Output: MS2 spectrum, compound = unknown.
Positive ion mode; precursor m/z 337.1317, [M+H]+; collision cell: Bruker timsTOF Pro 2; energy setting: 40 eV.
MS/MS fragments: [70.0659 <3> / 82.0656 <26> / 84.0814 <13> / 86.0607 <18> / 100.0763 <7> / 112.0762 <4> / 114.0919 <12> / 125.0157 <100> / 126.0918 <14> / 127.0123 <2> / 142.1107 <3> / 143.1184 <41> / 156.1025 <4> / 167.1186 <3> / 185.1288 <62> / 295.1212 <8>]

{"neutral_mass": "336.1241", "precursor_ion": "C17H22ClN2O3+", "fragments": "185.1288 C9H17N2O2+, 143.1184 C7H15N2O+, 125.0157 C7H6Cl+", "formula": "C17H21ClN2O3", "rdbe": "8", "groups": "amide; benzene ring; piperidine; morpholine; aryl chloride", "smiles": "CC(=O)N1CCOC2CCN(C(=O)Cc3ccccc3Cl)CC21"}
